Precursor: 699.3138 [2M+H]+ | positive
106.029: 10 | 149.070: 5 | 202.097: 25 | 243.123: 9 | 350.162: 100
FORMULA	C19H19N5O2
RDBE	13
SMILES	O=C(c1ccncc1)N1CCOCC1c1ncn(Cc2ccccc2)n1
INSTRUMENT	Bruker timsTOF Pro 2
COLLISION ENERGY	60 eV
CCS	265.9
